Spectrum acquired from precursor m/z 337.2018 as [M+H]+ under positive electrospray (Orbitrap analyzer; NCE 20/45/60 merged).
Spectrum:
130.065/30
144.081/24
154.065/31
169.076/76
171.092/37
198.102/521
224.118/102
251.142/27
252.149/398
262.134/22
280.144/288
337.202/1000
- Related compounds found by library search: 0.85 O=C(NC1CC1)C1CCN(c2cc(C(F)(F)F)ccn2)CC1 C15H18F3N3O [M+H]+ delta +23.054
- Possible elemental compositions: C12H25F5N4O (-1.0 ppm), C20H24N4O (-1.5 ppm), C17H30F2O2S (+3.2 ppm), C17H25FN4O2 (-4.9 ppm); 13 CHNOPSFCl formulas within 5 ppm
- What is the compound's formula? C20H24N4O
- Translate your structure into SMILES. Cc1ccccc1-c1ccc(N2CCC(C(=O)NC3CC3)CC2)nn1
